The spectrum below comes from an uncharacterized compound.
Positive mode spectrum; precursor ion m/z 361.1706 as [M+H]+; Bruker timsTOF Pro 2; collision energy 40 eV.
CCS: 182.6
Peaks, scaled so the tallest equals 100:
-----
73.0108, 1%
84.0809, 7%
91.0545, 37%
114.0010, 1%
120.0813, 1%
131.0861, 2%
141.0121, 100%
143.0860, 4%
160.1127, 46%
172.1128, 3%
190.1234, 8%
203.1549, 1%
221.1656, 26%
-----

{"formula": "C18H24N4O2S", "groups": "alcohol; tertiary amine; urea; benzene ring; pyrrolidine; thiazole", "name": "3-[(1-benzyl-3-hydroxypyrrolidin-3-yl)methyl]-3-methyl-1-(5-methyl-1,3-thiazol-2-yl)urea", "smiles": "Cc1cnc(NC(=O)N(C)CC2(O)CCN(Cc3ccccc3)C2)s1"}
